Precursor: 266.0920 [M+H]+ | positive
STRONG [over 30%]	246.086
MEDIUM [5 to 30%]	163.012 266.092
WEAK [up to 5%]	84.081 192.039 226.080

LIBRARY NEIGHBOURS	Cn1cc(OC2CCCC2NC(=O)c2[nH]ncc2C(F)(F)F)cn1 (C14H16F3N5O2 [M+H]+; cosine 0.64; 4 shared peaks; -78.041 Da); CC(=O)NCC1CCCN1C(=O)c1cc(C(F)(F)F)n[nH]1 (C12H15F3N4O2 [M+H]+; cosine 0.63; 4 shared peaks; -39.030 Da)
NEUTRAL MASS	265.0838
FORMULA	C10H11F4N3O
FRAGMENTS	246.086 C10H11F3N3O+, 163.012 C5H2F3N2O+
SMILES	O=C(c1[nH]ncc1C(F)(F)F)N1CCC(F)CC1
INSTRUMENT	Bruker timsTOF Pro 2
COLLISION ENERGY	20 eV
CCS	148.2
